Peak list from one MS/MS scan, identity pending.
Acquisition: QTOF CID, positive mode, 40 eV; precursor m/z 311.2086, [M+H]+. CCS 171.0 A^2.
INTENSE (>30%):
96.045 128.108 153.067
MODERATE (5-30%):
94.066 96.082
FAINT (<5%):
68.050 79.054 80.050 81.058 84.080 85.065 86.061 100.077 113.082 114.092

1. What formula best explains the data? C15H26N4O3
2. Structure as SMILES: N(C)(Cc1cn(C)c(=O)n(C)c1=O)CC1CC(OC)CN1C
